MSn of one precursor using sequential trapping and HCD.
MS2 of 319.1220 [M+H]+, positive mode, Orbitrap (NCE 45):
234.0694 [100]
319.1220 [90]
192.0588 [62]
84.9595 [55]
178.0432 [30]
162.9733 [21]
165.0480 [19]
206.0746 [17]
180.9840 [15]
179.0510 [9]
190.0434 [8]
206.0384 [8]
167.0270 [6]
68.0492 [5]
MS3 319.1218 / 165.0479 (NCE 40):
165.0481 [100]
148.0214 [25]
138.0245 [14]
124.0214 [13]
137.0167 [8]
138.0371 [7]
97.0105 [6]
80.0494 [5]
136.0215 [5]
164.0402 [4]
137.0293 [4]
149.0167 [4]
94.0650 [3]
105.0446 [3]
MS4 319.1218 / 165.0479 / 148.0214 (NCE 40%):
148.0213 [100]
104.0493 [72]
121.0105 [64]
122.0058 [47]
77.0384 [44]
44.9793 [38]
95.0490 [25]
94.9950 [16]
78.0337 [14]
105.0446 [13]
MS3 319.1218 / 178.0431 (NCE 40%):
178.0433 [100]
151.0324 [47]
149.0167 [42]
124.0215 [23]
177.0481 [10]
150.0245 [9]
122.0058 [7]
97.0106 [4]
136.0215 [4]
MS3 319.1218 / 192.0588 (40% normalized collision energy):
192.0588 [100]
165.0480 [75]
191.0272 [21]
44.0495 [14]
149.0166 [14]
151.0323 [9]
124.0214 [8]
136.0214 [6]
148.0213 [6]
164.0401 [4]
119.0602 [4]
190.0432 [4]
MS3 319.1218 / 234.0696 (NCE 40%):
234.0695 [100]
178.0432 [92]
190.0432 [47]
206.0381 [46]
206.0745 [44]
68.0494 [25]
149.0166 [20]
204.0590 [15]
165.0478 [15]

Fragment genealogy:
C15H19N4O2S+, minus C7H11NO2 gives C8H8N3S+
C15H19N4O2S+, minus C6H9NO2 gives C9H10N3S+
C15H19N4O2S+, minus C4H7NO gives C11H12N3OS+
Formula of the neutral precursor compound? C15H18N4O2S
Exam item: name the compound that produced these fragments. N-cyclopropyl-4-{7-methylthieno[3,2-d]pyrimidin-4-yl}morpholine-2-carboxamide
Structure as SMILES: Cc1csc2c(N3CCOC(C(=O)NC4CC4)C3)ncnc12
